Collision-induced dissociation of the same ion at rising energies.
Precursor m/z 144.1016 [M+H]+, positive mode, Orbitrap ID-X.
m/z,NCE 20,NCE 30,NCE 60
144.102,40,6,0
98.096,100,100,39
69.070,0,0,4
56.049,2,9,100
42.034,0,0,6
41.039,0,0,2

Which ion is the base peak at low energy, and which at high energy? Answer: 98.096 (C6H12N+) and 56.049 (C3H6N+), respectively.
- Key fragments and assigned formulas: 98.096 C6H12N+, 56.049 C3H6N+
- Top-ranked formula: C7H13NO2
- Annotated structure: CC1CCNC(C(=O)O)C1
